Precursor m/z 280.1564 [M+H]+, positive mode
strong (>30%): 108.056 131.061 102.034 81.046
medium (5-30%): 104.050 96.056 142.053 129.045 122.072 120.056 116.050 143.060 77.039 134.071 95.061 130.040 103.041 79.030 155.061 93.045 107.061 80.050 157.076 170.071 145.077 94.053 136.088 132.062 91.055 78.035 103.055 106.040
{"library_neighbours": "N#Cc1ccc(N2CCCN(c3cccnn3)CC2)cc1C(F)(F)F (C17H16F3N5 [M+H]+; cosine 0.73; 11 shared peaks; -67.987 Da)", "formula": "C16H17N5", "fragments": "131.061 C8H7N2+, 108.056 C5H6N3+, 102.034 C7H4N+", "groups": "aniline nitrogen, nitrile, benzene ring", "smiles": "N#Cc1ccc(N2CCCN(c3cccnn3)CC2)cc1", "instrument": "Bruker timsTOF Pro 2", "collision_energy": "60 eV", "ccs": "163.1"}
